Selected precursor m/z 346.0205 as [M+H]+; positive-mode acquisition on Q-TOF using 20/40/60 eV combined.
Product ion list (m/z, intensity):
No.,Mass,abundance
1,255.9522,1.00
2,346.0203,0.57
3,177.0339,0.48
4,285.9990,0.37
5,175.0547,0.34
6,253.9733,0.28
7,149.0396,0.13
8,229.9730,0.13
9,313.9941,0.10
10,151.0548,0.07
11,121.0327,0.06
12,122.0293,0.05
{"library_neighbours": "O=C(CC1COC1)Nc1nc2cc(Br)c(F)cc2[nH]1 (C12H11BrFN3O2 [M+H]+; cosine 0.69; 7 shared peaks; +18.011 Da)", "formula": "C12H13BrFN3O3", "fragments": "313.9941 C11H10BrFN3O2+, 285.9990 C10H10BrFN3O+, 255.9522 C8H4BrFN3O+, 253.9733 C9H6BrFN3+, 229.9730 C7H6BrFN3+", "groups": "amide, methoxy, benzene ring, imidazole, aryl fluoride, aryl bromide", "smiles": "COCC(OC)C(=O)Nc1nc2cc(Br)c(F)cc2[nH]1"}
